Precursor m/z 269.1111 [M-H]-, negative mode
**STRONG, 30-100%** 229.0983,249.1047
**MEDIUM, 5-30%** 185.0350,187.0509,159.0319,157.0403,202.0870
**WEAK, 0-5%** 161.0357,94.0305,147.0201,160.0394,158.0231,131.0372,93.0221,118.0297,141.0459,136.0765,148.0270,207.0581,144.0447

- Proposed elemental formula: C13H16F2N2O2
- Structure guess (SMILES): CC(C)Oc1ccc(C(=O)NC2CC(F)(F)C2)cn1
- Identified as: N-(3,3-difluorocyclobutyl)-6-(propan-2-yloxy)pyridine-3-carboxamide
- Instrument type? Bruker timsTOF Pro 2
- Which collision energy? 20/40/60 eV combined
- CCS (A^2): 167.1
